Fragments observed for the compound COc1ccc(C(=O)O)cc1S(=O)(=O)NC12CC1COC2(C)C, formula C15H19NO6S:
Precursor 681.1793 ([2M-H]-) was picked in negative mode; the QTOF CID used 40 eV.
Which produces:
170.0044 21 C7H6O3S-
190.0542 141 C7H12NO3S-
296.0961 192 C14H18NO4S-
308.0599 301 C14H14NO5S-
340.0864 999 C15H18NO6S-
